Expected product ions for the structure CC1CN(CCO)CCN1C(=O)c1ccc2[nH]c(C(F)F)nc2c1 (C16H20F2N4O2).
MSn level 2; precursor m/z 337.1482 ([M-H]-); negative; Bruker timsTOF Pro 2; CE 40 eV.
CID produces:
big peaks	317.143 [C16H18FN4O2-], 337.149 [C16H19F2N4O2-]
mid-size peaks	127.030 [C8H3N2-], 222.049 [C10H6F2N3O-], 291.106 [C14H13F2N4O-], 305.122 [C15H15F2N4O-]
small peaks	166.035 [C8H4F2N2-], 286.123 [C15H15FN4O-]
CCS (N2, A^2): 185.0
